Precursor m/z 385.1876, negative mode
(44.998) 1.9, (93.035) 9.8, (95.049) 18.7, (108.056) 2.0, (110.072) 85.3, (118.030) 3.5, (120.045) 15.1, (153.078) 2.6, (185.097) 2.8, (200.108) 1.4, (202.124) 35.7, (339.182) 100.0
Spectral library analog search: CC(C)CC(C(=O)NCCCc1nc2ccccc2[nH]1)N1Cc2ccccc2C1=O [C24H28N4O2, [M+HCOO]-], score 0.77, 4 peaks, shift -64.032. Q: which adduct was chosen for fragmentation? [M+HCOO]-. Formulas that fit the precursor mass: C19H32OS2 (-0.2 ppm), C11H28N6O4S (+0.4 ppm), C19H24N4O2 (-1.6 ppm), C14H24F4N4O (+2.3 ppm), C12H29FN6S2 (+4.4 ppm); 20 CHNOPSFCl formulas within 5 ppm. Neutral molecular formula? C19H24N4O2. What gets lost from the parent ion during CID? CH2O2 (formic acid from the adduct) to 339.182. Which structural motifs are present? urea, benzene ring, pyrazole. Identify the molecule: 1-{3,4-dihydrospiro[1-benzopyran-2,1'-cyclopentan]-4-yl}-3-(1,3-dimethyl-1H-pyrazol-5-yl)urea. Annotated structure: Cc1cc(NC(=O)NC2CC3(CCCC3)Oc3ccccc32)n(C)n1. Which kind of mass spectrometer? Orbitrap ID-X, MSn scans merged into one pseudo-MS2. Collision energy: stepped or merged NCE 15/20/40/60.
